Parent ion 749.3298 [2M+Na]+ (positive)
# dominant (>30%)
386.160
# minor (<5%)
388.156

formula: C20H21N5O2
precursor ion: C40H42N10NaO4+
instrument: Bruker timsTOF Pro 2
collision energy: 40 eV
ccs: 265.3
